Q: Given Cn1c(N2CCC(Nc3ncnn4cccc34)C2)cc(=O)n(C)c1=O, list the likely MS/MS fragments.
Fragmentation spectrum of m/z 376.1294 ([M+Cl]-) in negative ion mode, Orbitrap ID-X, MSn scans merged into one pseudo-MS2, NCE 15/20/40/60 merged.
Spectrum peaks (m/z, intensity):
41.0141	2
91.0296	33	C5H3N2-
132.0561	8	C7H6N3-
133.0514	17	C6H5N4-
146.0717	2	C8H8N3-
154.0616	2
173.0825	5	C9H9N4-
340.1526	100	C16H18N7O2-
376.1289	2
